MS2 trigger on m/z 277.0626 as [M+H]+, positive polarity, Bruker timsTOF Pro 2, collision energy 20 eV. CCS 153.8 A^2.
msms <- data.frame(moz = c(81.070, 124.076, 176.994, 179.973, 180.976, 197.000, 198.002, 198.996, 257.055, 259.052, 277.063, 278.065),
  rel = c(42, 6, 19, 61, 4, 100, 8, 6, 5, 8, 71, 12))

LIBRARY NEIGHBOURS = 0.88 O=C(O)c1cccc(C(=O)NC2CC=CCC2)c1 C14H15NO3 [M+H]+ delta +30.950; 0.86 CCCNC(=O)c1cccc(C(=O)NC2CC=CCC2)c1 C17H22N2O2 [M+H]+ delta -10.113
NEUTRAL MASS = 276.0544
CANDIDATE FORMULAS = C7H17ClN2O5S (+2.4 ppm), C11H11F3N2OS (+3.3 ppm), C10H16ClF3OS (-3.4 ppm), C13H12N2O3S (-5.6 ppm), C7H18FN2O2PS2 (+7.9 ppm); 51 CHNOPSFCl formulas within 10 ppm
FORMULA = C11H11F3N2OS
NAME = rac-N-[(1R,5R)-bicyclo[3.1.0]hexan-1-yl]-5-(trifluoromethyl)-1,3-thiazole-4-carboxamide
SMILES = C1CCC2(NC(=O)c3ncsc3C(F)(F)F)CC12
